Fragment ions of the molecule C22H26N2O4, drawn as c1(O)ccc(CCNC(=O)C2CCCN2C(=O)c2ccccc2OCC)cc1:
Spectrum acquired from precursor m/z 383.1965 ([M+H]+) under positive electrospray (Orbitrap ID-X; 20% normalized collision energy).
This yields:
121.065 3 C8H9O+
149.060 100 C9H9O2+
218.118 66 C13H16NO2+
246.113 55 C14H16NO3+
